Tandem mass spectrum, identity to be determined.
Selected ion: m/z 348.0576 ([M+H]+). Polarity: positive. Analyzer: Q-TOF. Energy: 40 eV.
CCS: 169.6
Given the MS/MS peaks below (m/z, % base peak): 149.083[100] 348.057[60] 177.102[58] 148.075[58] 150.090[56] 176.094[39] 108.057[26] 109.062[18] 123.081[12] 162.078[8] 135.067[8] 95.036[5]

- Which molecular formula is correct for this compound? C13H14BrN7
- Structure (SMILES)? Cc1nc2ncnn2c(N(C)Cc2ncc(Br)cn2)c1C
